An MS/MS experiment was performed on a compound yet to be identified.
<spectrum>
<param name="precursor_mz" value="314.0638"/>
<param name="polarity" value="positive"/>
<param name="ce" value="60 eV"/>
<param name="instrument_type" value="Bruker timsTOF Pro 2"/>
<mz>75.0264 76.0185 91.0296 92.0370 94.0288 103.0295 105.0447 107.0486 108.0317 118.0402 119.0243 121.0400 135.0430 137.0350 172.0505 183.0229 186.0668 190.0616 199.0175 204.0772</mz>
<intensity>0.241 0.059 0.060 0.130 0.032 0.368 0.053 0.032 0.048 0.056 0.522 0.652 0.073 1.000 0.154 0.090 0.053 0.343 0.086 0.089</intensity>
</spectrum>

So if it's [M+H]+, the molecule itself is 314.0638 - 1.0073 = 313.0565 Da.
For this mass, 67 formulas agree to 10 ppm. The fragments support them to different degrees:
C10H9F2N7OS +2.5 ppm, 100%
C8H14F2N5O2PS -2.8 ppm, 100%
C12H15N3O3S2 +3.3 ppm, 100%
Equal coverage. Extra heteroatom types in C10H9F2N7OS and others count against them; C12H15N3O3S2 stands (+3.3 ppm, RDBE 7).
Diagnostic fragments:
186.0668 C10H8N3O+, loss of C2H8O2S2
118.0402 C6H4N3+, loss of C6H12O3S2
108.0317 C5H4N2O+, loss of C7H12NO2S2
94.0288 C5H4NO+, loss of C7H12N2O2S2
92.0370 C5H4N2+, loss of C7H12NO3S2
91.0296 C5H3N2+, loss of C7H13NO3S2
76.0185 C5H2N+, loss of C7H14N2O3S2
75.0264 C3H7S+, loss of C9H9N3O3S
Note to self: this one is CSC(C)Cc1nc(-c2ccnc(S(C)(=O)=O)c2)no1, C12H15N3O3S2.
Because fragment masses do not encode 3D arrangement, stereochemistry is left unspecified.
